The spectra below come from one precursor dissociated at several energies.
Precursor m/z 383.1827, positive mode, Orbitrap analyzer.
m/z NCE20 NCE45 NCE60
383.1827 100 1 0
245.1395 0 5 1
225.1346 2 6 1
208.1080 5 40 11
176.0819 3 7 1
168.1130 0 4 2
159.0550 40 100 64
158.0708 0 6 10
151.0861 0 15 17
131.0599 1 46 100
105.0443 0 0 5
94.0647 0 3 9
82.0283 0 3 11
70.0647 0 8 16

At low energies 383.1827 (C19H23N6O3+) dominates the spectrum; 131.0599 (C8H7N2+) does so at high energies.
Which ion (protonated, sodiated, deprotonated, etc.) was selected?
[M+H]+
Assign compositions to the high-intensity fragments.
208.1080 C10H14N3O2+, 159.0550 C9H7N2O+, 131.0599 C8H7N2+, 82.0283 C4H4NO+, 70.0647 C4H8N+
Proposed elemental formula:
C19H22N6O3
Please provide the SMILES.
Cn1c(N2CCC(NC(=O)Cc3cn4ccccc4n3)C2)cc(=O)n(C)c1=O
